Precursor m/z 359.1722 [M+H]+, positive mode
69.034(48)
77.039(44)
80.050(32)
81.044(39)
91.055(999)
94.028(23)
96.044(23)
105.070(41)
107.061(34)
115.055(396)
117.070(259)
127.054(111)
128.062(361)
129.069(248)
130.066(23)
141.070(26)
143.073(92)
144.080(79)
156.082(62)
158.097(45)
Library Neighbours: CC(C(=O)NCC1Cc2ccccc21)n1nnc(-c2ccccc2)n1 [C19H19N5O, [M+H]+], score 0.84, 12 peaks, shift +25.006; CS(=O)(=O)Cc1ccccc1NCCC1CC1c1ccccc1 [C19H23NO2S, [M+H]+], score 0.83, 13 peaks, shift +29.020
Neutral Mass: 358.1641
Formula: C18H22N4O4
Fragments: 144.080 C10H10N+, 143.073 C10H9N+, 129.069 C10H9+, 128.062 C10H8+, 127.054 C10H7+, 117.070 C9H9+, 115.055 C9H7+, 91.055 C7H7+
Diagnostic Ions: 77.039 = phenyl
Name: (1-{1-[(3R,4S)-4-methoxyoxolan-3-yl]-1H-1,2,3-triazole-4-carbonyl}-3-phenylazetidin-3-yl)methanol
Smiles: COC1COCC1n1cc(C(=O)N2CC(CO)(c3ccccc3)C2)nn1
Instrument: Bruker timsTOF Pro 2
Collision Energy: 60 eV
Ccs: 188.6
